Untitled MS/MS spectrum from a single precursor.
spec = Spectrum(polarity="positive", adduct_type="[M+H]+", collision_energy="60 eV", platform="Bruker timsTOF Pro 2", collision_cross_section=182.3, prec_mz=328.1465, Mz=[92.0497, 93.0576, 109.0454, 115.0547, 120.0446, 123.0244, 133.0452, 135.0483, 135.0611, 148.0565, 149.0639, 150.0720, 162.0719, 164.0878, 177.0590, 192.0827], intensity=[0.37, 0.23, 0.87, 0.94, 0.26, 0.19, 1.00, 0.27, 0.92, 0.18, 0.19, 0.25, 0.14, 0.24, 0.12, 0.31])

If [M+H]+ is correct, the neutral compound is 328.1465 - 1.0073 = 327.1392 Da.
Tolerance 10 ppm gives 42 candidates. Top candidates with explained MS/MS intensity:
C15H19F2N3O3 -0.7 ppm, 100%
C16H23FNO3P -2.2 ppm, 100%
C17H23ClFNO2 -2.8 ppm, 100%
C18H18FN3O2 +2.8 ppm, 100%
C11H15F2N9O +7.5 ppm, 100%
Explained-intensity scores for C18H18FN3O2 and C15H19F2N3O3 are indistinguishable; the molecular formula is C18H18FN3O2 (+2.8 ppm, RDBE 11).
Fragments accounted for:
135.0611 C9H8F+, loss of C9H11N3O2
133.0452 C9H6F+, loss of C9H13N3O2
115.0547 C9H7+, loss of C9H12FN3O2
109.0454 C7H6F+, loss of C11H13N3O2; fluorobenzyl
92.0497 C6H6N+, loss of C12H13FN2O2
Suggested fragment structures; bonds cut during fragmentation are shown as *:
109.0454 *C(*)c1ccc(F)cc1
92.0497 *Cc1cccnc1
Which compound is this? N-[2-(4-fluorophenyl)-1-methyl-5-oxopyrrolidin-3-yl]-2-(pyridin-3-yl)acetamide, C18H18FN3O2, SMILES CN1C(=O)CC(NC(=O)Cc2cccnc2)C1c1ccc(F)cc1.
